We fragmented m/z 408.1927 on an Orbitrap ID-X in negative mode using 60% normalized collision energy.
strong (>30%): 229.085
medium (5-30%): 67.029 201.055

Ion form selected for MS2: [M-H]-
Formula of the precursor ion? C23H26N3O4-
Assigned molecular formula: C23H27N3O4
Count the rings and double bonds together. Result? 12
Annotated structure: Cc1c(OC(C)C(=O)NCCCn2ccnc2)ccc2c3c(c(=O)oc12)CCCC3
